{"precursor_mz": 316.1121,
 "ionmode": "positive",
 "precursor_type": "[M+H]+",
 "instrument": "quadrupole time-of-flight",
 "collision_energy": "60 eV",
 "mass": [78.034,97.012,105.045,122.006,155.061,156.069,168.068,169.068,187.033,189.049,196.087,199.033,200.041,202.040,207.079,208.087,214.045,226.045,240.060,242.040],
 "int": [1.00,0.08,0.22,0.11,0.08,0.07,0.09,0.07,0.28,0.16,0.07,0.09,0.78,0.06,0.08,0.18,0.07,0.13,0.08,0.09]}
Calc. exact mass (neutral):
315.1041
Write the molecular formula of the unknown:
C16H17N3O2S
Best-matching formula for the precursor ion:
C16H18N3O2S+
DBE:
10
What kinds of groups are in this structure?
amide; methoxy; pyridine; thiophene; imidazole
What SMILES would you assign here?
CCC(OC)C(=O)Nc1c(-c2cccs2)nc2ccccn12
Can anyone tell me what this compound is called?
2-methoxy-N-[2-(thiophen-2-yl)imidazo[1,2-a]pyridin-3-yl]butanamide
